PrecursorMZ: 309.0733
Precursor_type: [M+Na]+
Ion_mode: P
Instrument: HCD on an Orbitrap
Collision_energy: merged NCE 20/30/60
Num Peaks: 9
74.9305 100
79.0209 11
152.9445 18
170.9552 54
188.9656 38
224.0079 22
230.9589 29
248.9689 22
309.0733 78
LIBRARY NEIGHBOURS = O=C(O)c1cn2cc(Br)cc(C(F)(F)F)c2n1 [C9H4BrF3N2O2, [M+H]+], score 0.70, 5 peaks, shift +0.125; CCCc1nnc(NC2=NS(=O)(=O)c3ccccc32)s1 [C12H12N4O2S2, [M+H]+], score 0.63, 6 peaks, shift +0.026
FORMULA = C16H14O5
FRAGMENTS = 224.0079 C11H5NaO4+
CLASS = Furanocoumarins
NP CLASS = Shikimates and Phenylpropanoids; Coumarins
SMILES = CC1(C)OC1COc1c2occc2cc2ccc(=O)oc12
NAME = Heraclenin
MAIN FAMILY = Apiaceae
